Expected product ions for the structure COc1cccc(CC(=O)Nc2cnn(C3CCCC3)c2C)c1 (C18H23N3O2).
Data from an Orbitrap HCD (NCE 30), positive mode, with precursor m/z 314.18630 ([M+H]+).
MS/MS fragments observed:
Ion m/z, Abund
314.18674, 10
254.09148, 3
246.12393, 91
191.10671, 3
185.06009, 22
176.11849, 100
125.07040, 4
121.06466, 19
98.07108, 93
81.04455, 5
69.06977, 4
